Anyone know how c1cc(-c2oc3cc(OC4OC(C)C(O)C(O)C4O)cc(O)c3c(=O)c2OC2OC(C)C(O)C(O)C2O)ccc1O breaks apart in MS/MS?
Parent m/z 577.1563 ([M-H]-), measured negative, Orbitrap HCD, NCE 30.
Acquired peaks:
283.0240=0.08[C15H7O6-] 285.0393=1.00[C15H9O6-] 430.0885=0.41[C21H18O10-]
431.0965=1.00[C21H19O10-] 577.1541=0.15[C27H29O14-]
